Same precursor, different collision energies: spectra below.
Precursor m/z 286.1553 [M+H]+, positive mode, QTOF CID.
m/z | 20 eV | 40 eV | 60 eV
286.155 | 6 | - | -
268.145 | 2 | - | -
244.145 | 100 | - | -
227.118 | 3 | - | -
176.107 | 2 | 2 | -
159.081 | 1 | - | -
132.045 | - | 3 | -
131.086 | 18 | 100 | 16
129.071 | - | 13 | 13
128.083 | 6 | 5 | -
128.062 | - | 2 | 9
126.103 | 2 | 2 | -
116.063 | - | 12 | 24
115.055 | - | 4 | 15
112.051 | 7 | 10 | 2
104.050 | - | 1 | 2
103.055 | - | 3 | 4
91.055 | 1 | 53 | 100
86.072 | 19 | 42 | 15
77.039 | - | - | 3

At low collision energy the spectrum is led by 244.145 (C14H18N3O+); at high energy, 91.055 (C7H7+) takes over.
FRAGMENTS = 244.145 C14H18N3O+, 131.086 C10H11+, 129.071 C10H9+, 116.063 C9H8+, 115.055 C9H7+, 112.051 C4H6N3O+, 91.055 C7H7+, 86.072 C3H8N3+
FORMULA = C16H19N3O2
SMILES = CC(=O)NCCc1noc(C(c2ccccc2)C2CC2)n1
